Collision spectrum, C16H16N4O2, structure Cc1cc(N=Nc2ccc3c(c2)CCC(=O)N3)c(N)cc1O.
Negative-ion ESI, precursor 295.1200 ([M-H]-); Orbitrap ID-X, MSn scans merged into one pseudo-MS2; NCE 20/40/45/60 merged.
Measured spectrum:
90.0348|48
92.0502|61
118.0297|80
119.0375|561
120.0452|45
133.0404|26
148.0514|78
295.1189|1000
